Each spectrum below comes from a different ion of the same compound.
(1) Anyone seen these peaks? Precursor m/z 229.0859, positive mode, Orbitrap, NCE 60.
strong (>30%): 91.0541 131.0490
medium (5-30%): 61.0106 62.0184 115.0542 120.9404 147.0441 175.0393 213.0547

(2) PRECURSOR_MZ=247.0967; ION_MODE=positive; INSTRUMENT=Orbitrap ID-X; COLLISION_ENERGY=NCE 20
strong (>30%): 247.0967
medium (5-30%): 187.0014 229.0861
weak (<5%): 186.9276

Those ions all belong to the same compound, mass 246.0892 from 229.0859 as [M+H-H2O]+; 246.0894 from 247.0967 as [M+H]+.
{"formula": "C14H14O4", "fragments": "from the [M+H-H2O]+ precursor, 213.0547 C13H9O3+; 175.0393 C10H7O3+; 147.0441 C9H7O2+; 131.0490 C9H7O+; 91.0541 C7H7+", "smiles": "CC1(C)Oc2cc3oc(=O)ccc3cc2CC1O", "reported_from": "Angelica gigas, Phlojodicarpus villosus"}
